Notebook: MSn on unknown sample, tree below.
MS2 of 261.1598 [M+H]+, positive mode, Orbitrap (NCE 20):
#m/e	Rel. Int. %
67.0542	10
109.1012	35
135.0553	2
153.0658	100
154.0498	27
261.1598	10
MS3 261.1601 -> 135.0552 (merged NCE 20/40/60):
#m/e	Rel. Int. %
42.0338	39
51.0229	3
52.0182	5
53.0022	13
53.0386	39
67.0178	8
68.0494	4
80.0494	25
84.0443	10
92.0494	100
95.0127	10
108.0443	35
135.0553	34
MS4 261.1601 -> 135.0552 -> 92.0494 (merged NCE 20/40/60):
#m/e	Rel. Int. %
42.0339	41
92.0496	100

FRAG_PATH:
C15H21N2O2+ -(C8H14O)-> C7H7N2O+ -(CHNO)-> C6H6N+
Question: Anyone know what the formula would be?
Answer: C15H20N2O2
Question: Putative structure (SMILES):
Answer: Cn1ccc(=O)c(C(=O)NC2CCCC3(CC3)C2)c1
